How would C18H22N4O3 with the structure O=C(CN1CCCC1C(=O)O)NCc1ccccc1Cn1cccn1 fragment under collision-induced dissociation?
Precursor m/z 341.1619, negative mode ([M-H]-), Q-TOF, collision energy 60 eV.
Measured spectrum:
>30%: [67.029 [C3H3N2-], 125.072 [C6H9N2O-], 126.055 [C6H8NO2-], 127.087 [C6H11N2O-]]
5-30%: [82.016 [C3H2N2O-], 82.066 [C5H8N-], 99.056 [C4H7N2O-], 114.057 [C5H8NO2-], 116.051 [C8H6N-], 123.056 [C6H7N2O-], 125.040, 153.068 [C7H9N2O2-]]
